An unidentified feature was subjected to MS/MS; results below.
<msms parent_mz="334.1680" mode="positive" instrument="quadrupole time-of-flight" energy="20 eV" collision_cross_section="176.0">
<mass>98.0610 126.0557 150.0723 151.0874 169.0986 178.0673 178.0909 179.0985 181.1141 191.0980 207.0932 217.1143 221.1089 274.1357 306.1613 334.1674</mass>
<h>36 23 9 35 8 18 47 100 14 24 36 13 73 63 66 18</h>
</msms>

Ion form [M+H]+; neutral M computed as 334.1680 - 1.0073 = 333.1607.
37 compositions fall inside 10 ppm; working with C16H20FN5O2 (+1.9 ppm; RDBE 9).
Annotated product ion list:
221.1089 C12H14FN2O+, loss of C4H7N3O
207.0932 C11H12FN2O+, loss of C5H9N3O
179.0985 C10H12FN2+, loss of C6H9N3O2
178.0909 C10H11FN2+, loss of C6H10N3O2
98.0610 C5H8NO+, loss of C11H13FN4O
Fragments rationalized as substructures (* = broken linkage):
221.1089 *CC(=O)N1CCN(c2ccc(F)cc2)CC1
207.0932 *C(=O)N1CCN(c2ccc(F)cc2)CC1
179.0985 *N1CCN(c2ccc(F)cc2)CC1
178.0909 *N1CCN(c2ccc(F)cc2)CC1
Assigned: 1-[4-(4-fluorophenyl)piperazin-1-yl]-2-[4-(methoxymethyl)-1H-1,2,3-triazol-1-yl]ethan-1-one / C16H20FN5O2 / COCc1cn(CC(=O)N2CCN(c3ccc(F)cc3)CC2)nn1
